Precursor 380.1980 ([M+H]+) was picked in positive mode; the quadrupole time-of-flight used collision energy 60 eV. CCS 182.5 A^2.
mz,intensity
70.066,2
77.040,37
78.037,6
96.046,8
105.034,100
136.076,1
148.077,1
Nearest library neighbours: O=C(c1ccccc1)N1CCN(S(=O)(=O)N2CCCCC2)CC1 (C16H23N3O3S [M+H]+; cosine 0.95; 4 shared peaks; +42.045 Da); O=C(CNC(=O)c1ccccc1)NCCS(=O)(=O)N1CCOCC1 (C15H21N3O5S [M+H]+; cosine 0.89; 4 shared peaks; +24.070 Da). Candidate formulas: C22H25N3O3 (+3.0 ppm), C19H29ClF3NO (+4.6 ppm), C18H31ClFNO4 (-4.9 ppm); 55 CHNOPSFCl formulas within 10 ppm. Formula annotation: C22H25N3O3. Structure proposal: O=C(c1ccccc1)N1CCC(C(=O)N2CCC(Oc3ccccn3)C2)CC1.
